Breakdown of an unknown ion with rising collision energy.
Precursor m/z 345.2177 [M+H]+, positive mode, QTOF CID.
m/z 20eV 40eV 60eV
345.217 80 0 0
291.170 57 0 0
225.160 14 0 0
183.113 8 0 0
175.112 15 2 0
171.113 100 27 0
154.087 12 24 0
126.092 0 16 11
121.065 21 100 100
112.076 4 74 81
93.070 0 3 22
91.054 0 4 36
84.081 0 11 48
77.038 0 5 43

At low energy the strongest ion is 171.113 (C8H15N2O2+), but at high energy 121.065 (C8H9O+) outgrows it.
1. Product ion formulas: 291.170 C16H23N2O3+, 175.112 C12H15O+, 171.113 C8H15N2O2+, 154.087 C8H12NO2+, 126.092 C7H12NO+, 121.065 C8H9O+, 112.076 C6H10NO+, 93.070 C7H9+
2. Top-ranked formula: C20H28N2O3
3. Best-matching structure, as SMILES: CC(=O)N1CCC(C(=O)NCc2ccc(C)cc2OCC2CC2)CC1
